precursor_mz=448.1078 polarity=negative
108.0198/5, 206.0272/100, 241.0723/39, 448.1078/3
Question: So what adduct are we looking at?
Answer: [M-H]-
Question: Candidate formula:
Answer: C22H19N5O4S
Question: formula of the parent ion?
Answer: C22H18N5O4S-
Question: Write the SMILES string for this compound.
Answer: Cc1cc(NC(=O)c2ccco2)sc1C(=O)NC(C(=O)Nc1cn[nH]c1)c1ccccc1
Question: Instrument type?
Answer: Orbitrap ID-X
Question: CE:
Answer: 20% (normalized)
